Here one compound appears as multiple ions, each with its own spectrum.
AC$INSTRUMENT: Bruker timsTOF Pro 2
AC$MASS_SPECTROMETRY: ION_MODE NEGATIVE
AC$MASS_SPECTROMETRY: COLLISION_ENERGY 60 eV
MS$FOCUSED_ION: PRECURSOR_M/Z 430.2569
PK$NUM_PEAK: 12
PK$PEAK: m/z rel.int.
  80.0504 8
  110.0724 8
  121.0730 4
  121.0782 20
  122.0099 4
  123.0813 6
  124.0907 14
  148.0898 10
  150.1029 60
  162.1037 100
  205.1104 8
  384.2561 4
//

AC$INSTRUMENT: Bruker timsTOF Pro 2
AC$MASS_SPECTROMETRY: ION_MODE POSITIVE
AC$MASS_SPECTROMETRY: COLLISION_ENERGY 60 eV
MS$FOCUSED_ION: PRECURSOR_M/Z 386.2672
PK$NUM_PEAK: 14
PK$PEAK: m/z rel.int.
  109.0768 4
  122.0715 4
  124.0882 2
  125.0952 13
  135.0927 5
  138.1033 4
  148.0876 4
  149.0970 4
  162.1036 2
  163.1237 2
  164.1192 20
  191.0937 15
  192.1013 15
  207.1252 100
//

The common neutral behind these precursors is 385.2587 from 430.2569 as [M+HCOO]-; 385.2599 from 386.2672 as [M+H]+.
formula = C20H31N7O
fragments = from the [M+H]+ precursor, 207.1252 C10H15N4O+, 191.0937 C9H11N4O+, 164.1192 C9H14N3+, 135.0927 C8H11N2+, 109.0768 C6H9N2+
smiles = C1CN(C(=O)NC2CCc3nnc(C(C)C)n3C2)CCC1c1ccnn1CC
